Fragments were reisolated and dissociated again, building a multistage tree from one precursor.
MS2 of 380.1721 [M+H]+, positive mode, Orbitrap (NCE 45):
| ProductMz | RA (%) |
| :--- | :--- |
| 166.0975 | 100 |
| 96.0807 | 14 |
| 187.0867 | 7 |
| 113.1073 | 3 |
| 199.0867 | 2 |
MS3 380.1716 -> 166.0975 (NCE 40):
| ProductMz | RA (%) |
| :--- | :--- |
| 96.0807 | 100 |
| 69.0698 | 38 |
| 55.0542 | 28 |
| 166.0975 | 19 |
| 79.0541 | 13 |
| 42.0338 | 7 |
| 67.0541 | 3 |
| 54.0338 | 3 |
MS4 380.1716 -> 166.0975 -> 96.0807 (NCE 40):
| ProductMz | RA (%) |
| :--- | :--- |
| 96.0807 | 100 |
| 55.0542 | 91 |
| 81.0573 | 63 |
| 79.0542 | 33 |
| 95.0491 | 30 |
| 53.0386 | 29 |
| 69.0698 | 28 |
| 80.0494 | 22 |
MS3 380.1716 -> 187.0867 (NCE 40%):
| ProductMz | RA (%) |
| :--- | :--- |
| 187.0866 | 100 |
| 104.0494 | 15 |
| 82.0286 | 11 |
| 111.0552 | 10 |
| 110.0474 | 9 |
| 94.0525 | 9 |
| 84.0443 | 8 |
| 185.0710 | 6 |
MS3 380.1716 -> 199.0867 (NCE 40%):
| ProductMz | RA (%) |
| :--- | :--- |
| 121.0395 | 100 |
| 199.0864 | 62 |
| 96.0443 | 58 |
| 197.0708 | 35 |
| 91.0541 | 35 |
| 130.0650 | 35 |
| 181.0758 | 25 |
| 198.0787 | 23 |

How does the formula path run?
C20H22N5O3+ -(C12H10N2O2)-> C8H12N3O+
C20H22N5O3+ -(C9H11N3O2)-> C11H11N2O+
C20H22N5O3+ -(C8H11N3O2)-> C12H11N2O+
Formula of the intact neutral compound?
C20H21N5O3
Enter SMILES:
O=C(Cn1nc2n(c1=O)CCCCC2)Nc1cnccc1Oc1ccccc1
